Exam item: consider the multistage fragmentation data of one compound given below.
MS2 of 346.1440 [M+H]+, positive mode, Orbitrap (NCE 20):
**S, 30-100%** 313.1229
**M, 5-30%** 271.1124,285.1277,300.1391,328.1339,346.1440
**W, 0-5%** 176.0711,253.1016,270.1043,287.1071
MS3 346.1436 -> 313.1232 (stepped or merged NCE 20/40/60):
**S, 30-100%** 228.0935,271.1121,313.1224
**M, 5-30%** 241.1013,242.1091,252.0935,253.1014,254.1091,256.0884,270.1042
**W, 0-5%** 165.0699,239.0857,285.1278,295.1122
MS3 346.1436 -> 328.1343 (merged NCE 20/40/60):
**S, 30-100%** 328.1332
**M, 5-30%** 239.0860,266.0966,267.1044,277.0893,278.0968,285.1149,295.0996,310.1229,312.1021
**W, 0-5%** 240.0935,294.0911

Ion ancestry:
C22H20NO3+ -(H3NO)-> C22H17O2+
C22H20NO3+ -(H2O)-> C22H18NO2+
formula	C22H19NO3
name	HDAC8-IN-1
smiles	COc1ccc(C=CC(=O)NO)c(-c2ccc(-c3ccccc3)cc2)c1
